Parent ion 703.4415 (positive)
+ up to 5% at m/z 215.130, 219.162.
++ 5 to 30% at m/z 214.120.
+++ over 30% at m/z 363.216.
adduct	[2M+Na]+
formula	C20H28N4O
precursor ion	C40H56N8NaO2+
fragments	363.216 C20H28N4NaO+, 214.120 C12H17NNaO+
groups	tertiary amine, benzene ring, piperidine
smiles	Cc1cccc(C)c1OCCN1CCCC(c2nnc3n2CCC3)C1
instrument	Bruker timsTOF Pro 2
collision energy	60 eV
ccs	251.5
